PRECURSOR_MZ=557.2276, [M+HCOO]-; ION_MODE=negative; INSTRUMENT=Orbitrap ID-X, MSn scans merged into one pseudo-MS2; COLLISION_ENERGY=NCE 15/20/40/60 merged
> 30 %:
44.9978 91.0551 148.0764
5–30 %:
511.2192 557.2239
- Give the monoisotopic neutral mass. 512.2287
- What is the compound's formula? C29H31F3N2O3
- Label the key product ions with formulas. 511.2192 C29H30F3N2O3-, 148.0764 C9H10NO-, 91.0551 C7H7-
- Rings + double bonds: 14
- Name: Almorexant
- Translate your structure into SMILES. CNC(=O)C(c1ccccc1)N1CCc2cc(OC)c(OC)cc2C1CCc1ccc(C(F)(F)F)cc1
